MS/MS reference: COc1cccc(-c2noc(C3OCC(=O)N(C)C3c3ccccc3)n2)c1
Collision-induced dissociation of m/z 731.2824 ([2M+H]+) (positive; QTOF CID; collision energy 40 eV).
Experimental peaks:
| m/z | Intensität | Zuordnung |
| ----- | ----- | ----- |
| 105.069 | 2 | C8H9+ |
| 160.077 | 11 | C10H10NO+ |
| 162.093 | 2 | C10H12NO+ |
| 190.087 | 100 | C11H12NO2+ |
| 218.082 | 25 |  |
| 366.145 | 80 | C20H20N3O4+ |
